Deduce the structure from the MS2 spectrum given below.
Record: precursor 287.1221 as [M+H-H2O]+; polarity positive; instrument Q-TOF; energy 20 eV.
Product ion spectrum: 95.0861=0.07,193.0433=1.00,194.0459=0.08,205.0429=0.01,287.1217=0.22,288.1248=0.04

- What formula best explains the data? C16H20N2O2S
- Which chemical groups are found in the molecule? alcohol; thiophene
- Elucidated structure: C1CCCC(O)(Cn2nc(-c3ccc(C)s3)ccc2=O)C1
- What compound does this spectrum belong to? 2-[(1-hydroxycyclohexyl)methyl]-6-(5-methylthiophen-2-yl)-2,3-dihydropyridazin-3-one
